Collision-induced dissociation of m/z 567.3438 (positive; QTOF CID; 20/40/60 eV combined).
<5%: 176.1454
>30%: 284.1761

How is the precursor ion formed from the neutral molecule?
[2M+H]+
What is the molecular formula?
C17H21N3O
Which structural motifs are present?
amide, benzene ring, piperidine, pyrazole
Name:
3-methyl-1-(5-methyl-1H-pyrazole-4-carbonyl)-4-phenylpiperidine
Can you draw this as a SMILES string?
N1(C(=O)c2cn[nH]c2C)CCC(c2ccccc2)C(C)C1
